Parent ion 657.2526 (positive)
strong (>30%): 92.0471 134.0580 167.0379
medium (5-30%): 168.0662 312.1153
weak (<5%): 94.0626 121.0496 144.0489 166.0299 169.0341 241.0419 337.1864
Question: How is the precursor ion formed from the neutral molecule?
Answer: [2M+Na]+
Question: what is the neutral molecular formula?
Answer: C15H19N5OS
Question: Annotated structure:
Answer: Cc1ccc(-n2nnnc2SCC(=O)N2CCCC2)cc1C
Question: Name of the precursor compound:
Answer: 2-[1-(3,4-dimethylphenyl)tetrazol-5-yl]sulfanyl-1-pyrrolidin-1-ylethanone
Question: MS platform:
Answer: Bruker timsTOF Pro 2
Question: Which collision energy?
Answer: 60 eV
Question: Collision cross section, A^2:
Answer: 258.0
